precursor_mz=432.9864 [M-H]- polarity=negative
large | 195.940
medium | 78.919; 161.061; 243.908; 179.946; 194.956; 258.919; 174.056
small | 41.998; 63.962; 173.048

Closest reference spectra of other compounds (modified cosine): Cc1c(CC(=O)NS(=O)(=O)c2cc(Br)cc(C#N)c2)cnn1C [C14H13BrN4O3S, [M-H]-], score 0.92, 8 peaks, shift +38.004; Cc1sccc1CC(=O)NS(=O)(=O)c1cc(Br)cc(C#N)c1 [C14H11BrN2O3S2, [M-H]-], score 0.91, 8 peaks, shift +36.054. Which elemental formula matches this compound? C18H15BrN2O4S. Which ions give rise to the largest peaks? 258.919 C7H4BrN2O2S-, 243.908 C7H3BrNO2S-, 179.946 C7H3BrN-, 161.061 C10H9O2-, 78.919 Br-. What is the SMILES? COc1cccc(C2(C(=O)NS(=O)(=O)c3cc(Br)cc(C#N)c3)CC2)c1. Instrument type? Orbitrap ID-X. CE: 45% (normalized).
